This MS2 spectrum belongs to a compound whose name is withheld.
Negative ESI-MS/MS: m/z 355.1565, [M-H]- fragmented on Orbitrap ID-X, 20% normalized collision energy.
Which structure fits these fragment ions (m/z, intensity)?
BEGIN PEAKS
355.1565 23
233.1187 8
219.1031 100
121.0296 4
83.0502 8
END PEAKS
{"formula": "C21H24O5", "smiles": "COc1cc(CCC=CC(=O)CCc2ccc(O)c(OC)c2)ccc1O", "name": "Gingerenone A", "reported_from": "Zingiber officinale"}
